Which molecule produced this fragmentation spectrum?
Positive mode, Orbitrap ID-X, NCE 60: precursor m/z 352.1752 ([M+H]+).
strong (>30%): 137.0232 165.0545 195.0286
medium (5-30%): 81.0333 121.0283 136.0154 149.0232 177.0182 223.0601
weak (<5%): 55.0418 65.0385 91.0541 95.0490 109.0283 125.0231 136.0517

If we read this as [M+H]+, the neutral should be 352.1752 - 1.0073 = 351.1679 Da.
Of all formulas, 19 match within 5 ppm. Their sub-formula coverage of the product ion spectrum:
C16H27F2NO3S -0.1 ppm, 35%
C18H25NO6 -0.8 ppm, 100%
C14H21F4N5O -0.9 ppm, 25%
C13H26ClN5O4 +1.7 ppm, 24%
C9H24F3N7O2S +4.3 ppm, 60%
The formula C18H25NO6 best accounts for the observed fragments, at -0.8 ppm and RDBE 7.
With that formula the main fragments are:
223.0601 C11H11O5+, loss of C7H15NO
195.0286 C9H7O5+, loss of C9H19NO
177.0182 C9H5O4+, loss of C9H21NO2
165.0545 C9H9O3+, loss of C9H17NO3
137.0232 C7H5O3+, loss of C11H21NO3
Fragment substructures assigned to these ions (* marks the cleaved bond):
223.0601 *C(=O)c1ccc(OCC(=O)O)c(OCC)c1
195.0286 *Oc1cc(C(*)=O)ccc1OCC(=O)O
177.0182 *C(=O)c1ccc(OCC(=O)O)c(*)c1
165.0545 *Oc1ccc(C(*)=O)cc1OCC
Compound: CCOc1cc(C(=O)N(C)CC2CCCCO2)ccc1OCC(=O)O; Formula: C18H25NO6
